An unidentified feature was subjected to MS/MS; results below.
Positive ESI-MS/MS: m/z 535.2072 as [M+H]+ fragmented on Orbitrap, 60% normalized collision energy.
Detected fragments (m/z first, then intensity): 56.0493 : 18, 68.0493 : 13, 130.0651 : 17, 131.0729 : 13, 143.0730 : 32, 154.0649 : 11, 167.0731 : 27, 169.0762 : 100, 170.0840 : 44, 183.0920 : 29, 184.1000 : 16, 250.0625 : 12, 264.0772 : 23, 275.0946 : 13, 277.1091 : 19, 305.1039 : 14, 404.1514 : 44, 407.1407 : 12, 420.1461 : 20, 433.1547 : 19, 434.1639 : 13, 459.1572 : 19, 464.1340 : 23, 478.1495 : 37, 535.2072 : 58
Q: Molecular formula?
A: C28H25F3N6O2
Q: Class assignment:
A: Quinolines and derivatives / Imidazoquinolines
Q: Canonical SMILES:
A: COc1ccc(-c2ccc3ncc4c(c3c2)n(-c2ccc(N3CCNCC3)c(C(F)(F)F)c2)c(=O)n4C)cn1
